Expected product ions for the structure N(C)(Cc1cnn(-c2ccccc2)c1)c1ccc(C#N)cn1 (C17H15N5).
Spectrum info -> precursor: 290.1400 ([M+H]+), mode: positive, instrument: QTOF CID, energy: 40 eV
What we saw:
146.0720; 100
157.0765; 91
130.0657; 23
128.0503; 21
119.0612; 14
103.0299; 9
117.0580; 8
142.0533; 8
